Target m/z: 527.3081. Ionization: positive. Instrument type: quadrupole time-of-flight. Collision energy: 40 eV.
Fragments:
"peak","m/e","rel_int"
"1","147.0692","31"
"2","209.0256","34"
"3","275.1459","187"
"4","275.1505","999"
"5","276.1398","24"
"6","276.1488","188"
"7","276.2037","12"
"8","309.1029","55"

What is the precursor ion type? [2M+Na]+. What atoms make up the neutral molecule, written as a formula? C12H20N4O2. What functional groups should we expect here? amide, pyrazole. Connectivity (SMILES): CCCN(CC(=O)NC)C(=O)c1cnn(C)c1C.
